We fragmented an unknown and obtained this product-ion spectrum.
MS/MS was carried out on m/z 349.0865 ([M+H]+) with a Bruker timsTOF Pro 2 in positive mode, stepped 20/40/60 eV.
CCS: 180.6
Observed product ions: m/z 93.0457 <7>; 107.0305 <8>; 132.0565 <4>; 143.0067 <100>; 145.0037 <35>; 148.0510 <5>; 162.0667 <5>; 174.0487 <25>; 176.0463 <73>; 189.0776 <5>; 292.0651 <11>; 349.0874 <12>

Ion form [M+H]+; neutral M computed as 349.0865 - 1.0073 = 348.0792.
112 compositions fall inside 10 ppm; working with C16H14ClFN4O2 (+0.8 ppm; RDBE 11).
Sub-formulas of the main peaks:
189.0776 C9H9N4O+, loss of C7H6ClFO
176.0463 C8H6N3O2+, loss of C8H9ClFN
174.0487 C8H10ClFN+, loss of C8H5N3O2
162.0667 C8H8N3O+, loss of C8H7ClFNO
148.0510 C7H6N3O+, loss of C9H9ClFNO
143.0067 C7H5ClF+, loss of C9H10N4O2
107.0305 C7H4F+, loss of C9H11ClN4O2
The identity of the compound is CN(Cc1ccc(Cl)c(F)c1)C(=O)c1cnc2c(cnn2C)c1O, formula C16H14ClFN4O2.
